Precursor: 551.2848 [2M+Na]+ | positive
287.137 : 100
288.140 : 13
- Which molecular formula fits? C14H20N2O3
- Assigned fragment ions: 287.137 C14H20N2NaO3+
- Instrument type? Bruker timsTOF Pro 2
- Which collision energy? 40 eV
- CCS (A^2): 242.5
